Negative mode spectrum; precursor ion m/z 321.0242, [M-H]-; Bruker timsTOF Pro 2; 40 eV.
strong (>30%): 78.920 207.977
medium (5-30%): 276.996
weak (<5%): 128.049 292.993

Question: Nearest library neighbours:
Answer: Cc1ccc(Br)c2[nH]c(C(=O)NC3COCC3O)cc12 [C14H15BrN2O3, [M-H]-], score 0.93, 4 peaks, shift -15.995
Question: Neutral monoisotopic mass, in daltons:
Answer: 322.0317
Question: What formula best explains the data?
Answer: C14H15BrN2O2
Question: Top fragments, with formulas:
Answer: 276.996 C12H10BrN2O-, 207.977 C9H7BrN-, 78.920 Br-
Question: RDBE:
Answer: 8
Question: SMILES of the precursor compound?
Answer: Cc1ccc(Br)c2[nH]c(C(=O)NC3CCC3O)cc12
Question: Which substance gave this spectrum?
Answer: rac-7-bromo-N-[(1R,2R)-2-hydroxycyclobutyl]-4-methyl-1H-indole-2-carboxamide
